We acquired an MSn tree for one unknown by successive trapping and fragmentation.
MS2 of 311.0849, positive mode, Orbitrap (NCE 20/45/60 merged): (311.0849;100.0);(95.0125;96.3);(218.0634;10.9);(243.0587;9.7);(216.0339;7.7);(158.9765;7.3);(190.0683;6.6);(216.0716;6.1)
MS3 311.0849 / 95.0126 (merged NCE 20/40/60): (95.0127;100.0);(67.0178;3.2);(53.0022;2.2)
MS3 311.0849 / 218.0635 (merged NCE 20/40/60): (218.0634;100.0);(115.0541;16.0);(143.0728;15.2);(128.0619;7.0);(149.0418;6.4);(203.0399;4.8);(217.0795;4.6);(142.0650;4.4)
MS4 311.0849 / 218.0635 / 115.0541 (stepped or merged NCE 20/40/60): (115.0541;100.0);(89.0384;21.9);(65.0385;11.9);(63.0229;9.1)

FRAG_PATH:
C17H15N2O2S+, minus C12H12N2S gives C5H3O2+
Adduct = [M+H]+
Formula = C17H14N2O2S
Smiles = c12c(sc(=NC(=O)c3ccco3)n1C)CCc1ccccc1-2
